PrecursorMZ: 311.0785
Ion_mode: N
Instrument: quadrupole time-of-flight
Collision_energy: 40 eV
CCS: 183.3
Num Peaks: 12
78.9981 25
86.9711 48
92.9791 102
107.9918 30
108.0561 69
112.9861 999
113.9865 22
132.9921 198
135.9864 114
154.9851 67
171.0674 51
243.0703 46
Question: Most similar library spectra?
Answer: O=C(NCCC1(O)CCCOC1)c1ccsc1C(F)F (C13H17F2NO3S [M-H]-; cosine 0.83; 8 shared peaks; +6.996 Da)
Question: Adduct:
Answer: [M-H]-
Question: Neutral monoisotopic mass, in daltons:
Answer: 312.0856
Question: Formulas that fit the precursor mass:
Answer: C13H14F2N4OS (+0.4 ppm), C13H17FN4S2 (-6.7 ppm), C11H20O8S (-6.8 ppm), C9H14F2N4O6 (-7.6 ppm), C13H11F3N4O2 (+7.6 ppm); 57 CHNOPSFCl formulas within 10 ppm
Question: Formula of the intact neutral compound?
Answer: C13H14F2N4OS
Question: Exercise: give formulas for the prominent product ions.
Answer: 135.9864 C6H2NOS-; 132.9921 C5H3F2S-; 112.9861 C5H2FS-
Question: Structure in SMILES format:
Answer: Cc1nc2n(n1)CC(NC(=O)c1ccsc1C(F)F)CC2
